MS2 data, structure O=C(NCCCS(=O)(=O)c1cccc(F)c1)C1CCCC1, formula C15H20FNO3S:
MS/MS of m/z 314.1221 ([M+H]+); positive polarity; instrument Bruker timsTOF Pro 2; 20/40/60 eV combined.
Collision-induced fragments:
- TALL, >30%: 218.0656 [C9H13FNO2S+]
- MEDIUM, 5-30%: 95.0293 [C6H4F+]; 97.0650 [C6H9O+]; 142.9967 [C6H4FOS+]; 158.9917 [C6H4FO2S+]; 201.0389 [C9H10FO2S+]; 314.1227 [C15H21FNO3S+]
- SHORT, <5%: 69.0702 [C5H9+]
